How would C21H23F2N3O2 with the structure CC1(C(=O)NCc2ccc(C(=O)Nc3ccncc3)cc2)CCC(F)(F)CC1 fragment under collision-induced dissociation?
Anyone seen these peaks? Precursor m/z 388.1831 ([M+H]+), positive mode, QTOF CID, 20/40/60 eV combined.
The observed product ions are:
- major, 30-100%: 388.1843 [C21H24F2N3O2+] 294.1307 [C16H18F2NO2+] 113.0765 [C7H10F+] 96.0447 [C5H6NO+]
- moderate, 5-30%: 274.1241 [C16H17FNO2+] 93.0702 [C7H9+] 137.0400 [C8H6FO+]
- minor, 0-5%: 133.0826 [C7H11F2+] 368.1780 [C21H23FN3O2+] 91.0546 [C7H7+] 134.0602 [C8H8NO+] 89.0387 [C7H5+] 109.0452 77.0388 [C6H5+]
